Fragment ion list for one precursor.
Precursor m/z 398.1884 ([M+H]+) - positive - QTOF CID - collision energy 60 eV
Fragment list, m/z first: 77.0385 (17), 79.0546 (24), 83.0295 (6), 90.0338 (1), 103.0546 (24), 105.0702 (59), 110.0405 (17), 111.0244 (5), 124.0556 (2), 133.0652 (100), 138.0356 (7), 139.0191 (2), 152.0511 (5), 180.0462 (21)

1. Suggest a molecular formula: C22H24FN3O3
2. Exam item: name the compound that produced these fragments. N-{3-[4-(4-ethylbenzoyl)piperazine-1-carbonyl]-4-fluorophenyl}acetamide
3. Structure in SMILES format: CCc1ccc(C(=O)N2CCN(C(=O)c3cc(NC(C)=O)ccc3F)CC2)cc1
